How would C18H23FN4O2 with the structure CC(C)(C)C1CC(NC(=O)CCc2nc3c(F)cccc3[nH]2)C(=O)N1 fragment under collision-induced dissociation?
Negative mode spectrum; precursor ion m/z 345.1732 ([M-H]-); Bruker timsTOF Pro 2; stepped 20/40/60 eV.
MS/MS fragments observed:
135.037 / 0.036, 148.045 / 0.052, 149.052 / 0.026, 155.119 / 0.154, 161.053 / 0.384, 188.063 / 0.023, 189.048 / 0.348, 206.074 / 0.024, 301.183 / 0.032, 345.174 / 1.000
